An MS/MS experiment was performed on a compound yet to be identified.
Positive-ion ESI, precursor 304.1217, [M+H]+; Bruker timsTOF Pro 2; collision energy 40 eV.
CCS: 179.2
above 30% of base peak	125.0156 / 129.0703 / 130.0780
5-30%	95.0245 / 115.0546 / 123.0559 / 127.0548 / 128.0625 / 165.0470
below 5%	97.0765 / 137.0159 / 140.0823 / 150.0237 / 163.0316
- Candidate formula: C16H18ClN3O
- What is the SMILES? CCn1cc(C(=O)NC2CC(c3ccccc3Cl)C2)cn1
